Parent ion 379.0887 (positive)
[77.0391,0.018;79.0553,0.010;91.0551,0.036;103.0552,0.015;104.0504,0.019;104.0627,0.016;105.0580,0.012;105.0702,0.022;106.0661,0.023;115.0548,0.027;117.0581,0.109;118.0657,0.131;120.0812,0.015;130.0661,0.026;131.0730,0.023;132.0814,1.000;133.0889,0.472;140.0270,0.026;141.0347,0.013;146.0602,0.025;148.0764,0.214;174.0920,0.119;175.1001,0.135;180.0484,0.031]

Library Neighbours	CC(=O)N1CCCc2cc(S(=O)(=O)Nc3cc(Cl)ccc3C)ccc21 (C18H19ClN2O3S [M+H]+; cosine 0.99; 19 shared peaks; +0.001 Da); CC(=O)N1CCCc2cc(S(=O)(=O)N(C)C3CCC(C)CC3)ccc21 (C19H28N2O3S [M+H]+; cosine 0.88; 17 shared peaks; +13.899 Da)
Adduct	[M+H]+
Candidate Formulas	C12H22F3N2O2PS2 (+0.5 ppm), C18H19ClN2O3S (+2.5 ppm), C9H24ClN6O2PS2 (-3.7 ppm), C12H19F4N2O3PS (+6.4 ppm), C18H16ClFN2O4 (+8.4 ppm); 166 CHNOPSFCl formulas within 10 ppm
Formula	C18H19ClN2O3S
Fragments	180.0484 C9H10NOS+, 174.0920 C11H12NO+, 148.0764 C9H10NO+, 133.0889 C9H11N+, 132.0814 C9H10N+, 118.0657 C8H8N+, 117.0581 C8H7N+, 91.0551 C7H7+
Smiles	CC(=O)N1CCCc2cc(S(=O)(=O)Nc3cccc(Cl)c3C)ccc21
Instrument	Bruker timsTOF Pro 2
Collision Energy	60 eV
Ccs	184.7
